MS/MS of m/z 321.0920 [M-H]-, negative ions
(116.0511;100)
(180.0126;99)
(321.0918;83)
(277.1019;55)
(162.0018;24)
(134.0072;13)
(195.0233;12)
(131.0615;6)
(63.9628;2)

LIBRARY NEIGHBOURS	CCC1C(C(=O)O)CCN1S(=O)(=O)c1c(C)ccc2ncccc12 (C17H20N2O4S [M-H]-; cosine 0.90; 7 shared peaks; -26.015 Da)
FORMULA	C15H18N2O4S
FRAGMENTS	277.1019 C14H17N2O2S-; 195.0233 C8H7N2O2S-; 180.0126 C8H6NO2S-; 162.0018 C8H4NOS-; 134.0072 C7H4NS-; 116.0511 C8H6N-
NEUTRAL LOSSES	CO2 (carbon dioxide) to 277.1019
SMILES	Cc1ccc(C#N)cc1S(=O)(=O)N1CCC(C(=O)O)C(C)C1
INSTRUMENT	Bruker timsTOF Pro 2
COLLISION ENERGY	stepped 20/40/60 eV
CCS	175.3
